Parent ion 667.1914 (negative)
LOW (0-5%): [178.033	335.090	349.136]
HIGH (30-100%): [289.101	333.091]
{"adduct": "[2M-H]-", "formula": "C16H18N2O4S", "fragments": "333.091 C16H17N2O4S-; 178.033 C9H8NOS-", "smiles": "CC1Sc2ccc(C(=O)N3CCCC(C(=O)O)C3)cc2NC1=O", "instrument": "Bruker timsTOF Pro 2", "collision_energy": "20/40/60 eV combined", "ccs": "240.9"}
